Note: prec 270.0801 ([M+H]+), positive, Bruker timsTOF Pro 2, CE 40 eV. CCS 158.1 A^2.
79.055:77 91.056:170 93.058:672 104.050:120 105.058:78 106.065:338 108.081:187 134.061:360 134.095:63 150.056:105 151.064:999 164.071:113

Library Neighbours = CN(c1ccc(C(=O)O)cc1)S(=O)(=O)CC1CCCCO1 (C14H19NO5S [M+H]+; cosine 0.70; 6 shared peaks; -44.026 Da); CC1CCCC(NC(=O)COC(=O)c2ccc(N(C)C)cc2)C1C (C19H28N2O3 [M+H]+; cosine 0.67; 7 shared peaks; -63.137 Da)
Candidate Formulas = C11H13FN3O2P (-0.4 ppm), C12H13ClFN3O (-1.1 ppm), C12H15NO4S (+2.4 ppm), C9H13F2NO6 (+6.4 ppm), C11H18Cl2FNO (-7.9 ppm); 22 CHNOPSFCl formulas within 10 ppm
Formula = C12H15NO4S
Smiles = C=CCCS(=O)(=O)Nc1cc(C)cc(C(=O)O)c1
